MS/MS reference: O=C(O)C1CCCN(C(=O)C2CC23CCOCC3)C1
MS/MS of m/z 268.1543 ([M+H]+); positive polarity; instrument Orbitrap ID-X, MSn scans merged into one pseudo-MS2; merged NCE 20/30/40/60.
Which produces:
56.0494  28 C3H6N+; 65.0385  45 C5H5+; 84.0807  82 C5H10N+; 91.0541  100 C7H7+; 93.0697  53 C7H9+; 112.0756  47 C6H10NO+; 130.0861  88 C6H12NO2+; 268.1541  62 C14H22NO4+
